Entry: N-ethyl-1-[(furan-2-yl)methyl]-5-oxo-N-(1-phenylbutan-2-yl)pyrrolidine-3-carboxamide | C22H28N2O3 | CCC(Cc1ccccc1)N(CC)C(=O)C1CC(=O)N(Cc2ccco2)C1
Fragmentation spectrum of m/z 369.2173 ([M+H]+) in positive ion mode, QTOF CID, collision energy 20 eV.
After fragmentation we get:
peak_list <- data.frame(peak_mz = c(81.0336, 91.0547, 133.1017, 140.0713, 169.0980, 237.1235, 260.1646, 272.1648, 301.1915, 369.2172),
  height = c(999, 42, 35, 50, 153, 21, 37, 122, 886, 126),
  ann = c("C5H5O+", "C7H7+", "C10H13+", "C7H10NO2+", "C8H13N2O2+", "C12H17N2O3+", "C16H22NO2+", "C17H22NO2+", "C18H25N2O2+", "C22H29N2O3+"))
Ion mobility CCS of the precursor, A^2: 185.2
